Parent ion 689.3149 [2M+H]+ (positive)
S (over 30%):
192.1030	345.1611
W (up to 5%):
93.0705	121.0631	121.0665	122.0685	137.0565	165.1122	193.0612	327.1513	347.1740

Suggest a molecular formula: C19H21FN2O3. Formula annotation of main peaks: 345.1611 C19H22FN2O3+. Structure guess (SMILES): N(CC)C(=O)COc1cccc(CNC(=O)c2cc(C)ccc2F)c1. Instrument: Bruker timsTOF Pro 2. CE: 40 eV. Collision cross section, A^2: 245.0.
